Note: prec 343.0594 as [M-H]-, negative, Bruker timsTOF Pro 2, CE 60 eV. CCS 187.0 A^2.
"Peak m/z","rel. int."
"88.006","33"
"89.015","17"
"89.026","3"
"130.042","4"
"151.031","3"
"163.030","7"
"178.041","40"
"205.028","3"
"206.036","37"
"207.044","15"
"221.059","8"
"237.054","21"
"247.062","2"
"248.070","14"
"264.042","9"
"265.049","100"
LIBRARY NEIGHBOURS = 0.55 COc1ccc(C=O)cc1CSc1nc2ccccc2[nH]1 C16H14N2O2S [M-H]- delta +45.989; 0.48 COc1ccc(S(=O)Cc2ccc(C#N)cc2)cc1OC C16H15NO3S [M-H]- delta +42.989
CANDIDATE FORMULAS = C22H13FOS (-1.3 ppm), C16H13ClN4O3 (-2.7 ppm), C13H13FN2O8 (+3.1 ppm), C25H9FO (+8.5 ppm), C10H18F5O3PS (+9.4 ppm); 118 CHNOPSFCl formulas within 10 ppm
FORMULA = C16H13ClN4O3
FRAGMENTS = 89.015 C5HN2-, 88.006 C5N2-
SMILES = COC(=O)c1ccc2c(=O)[nH]c(C(Cl)=Cc3cnn(C)c3)nc2c1
